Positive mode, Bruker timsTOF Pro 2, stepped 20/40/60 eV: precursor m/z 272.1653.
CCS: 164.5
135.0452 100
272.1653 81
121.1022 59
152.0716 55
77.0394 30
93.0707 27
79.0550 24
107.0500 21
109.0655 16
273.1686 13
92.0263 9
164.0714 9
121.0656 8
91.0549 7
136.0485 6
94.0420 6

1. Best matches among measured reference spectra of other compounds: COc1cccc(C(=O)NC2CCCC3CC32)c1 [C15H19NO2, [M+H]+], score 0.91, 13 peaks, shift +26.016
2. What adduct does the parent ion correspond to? [M+H-H2O]+
3. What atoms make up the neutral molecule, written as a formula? C17H23NO3
4. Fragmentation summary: 152.0716 C8H10NO2+, 135.0452 C8H7O2+, 121.1022 C9H13+
5. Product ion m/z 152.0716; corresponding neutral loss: C9H12
6. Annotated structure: COc1cccc(C(=O)NCCC2(O)CC3CCC2C3)c1
